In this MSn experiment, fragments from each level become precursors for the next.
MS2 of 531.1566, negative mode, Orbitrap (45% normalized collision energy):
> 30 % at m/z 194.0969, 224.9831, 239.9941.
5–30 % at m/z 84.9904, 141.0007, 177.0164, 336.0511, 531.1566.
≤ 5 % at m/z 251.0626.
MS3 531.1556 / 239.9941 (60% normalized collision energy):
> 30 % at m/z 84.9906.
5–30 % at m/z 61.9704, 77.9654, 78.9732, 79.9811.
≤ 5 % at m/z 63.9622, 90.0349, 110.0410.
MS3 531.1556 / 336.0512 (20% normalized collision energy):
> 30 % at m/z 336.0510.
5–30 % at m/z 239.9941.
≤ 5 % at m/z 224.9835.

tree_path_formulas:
C27H26F3N2O4S-, minus C17H22FNO2 gives C10H4F2NO2S-
1. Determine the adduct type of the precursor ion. [M-H]-
2. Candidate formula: C27H27F3N2O4S
3. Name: SMAP-2
4. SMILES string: O=S(=O)(NC1CCCC(N2c3ccccc3CCc3ccccc32)C1O)c1ccc(OC(F)(F)F)cc1
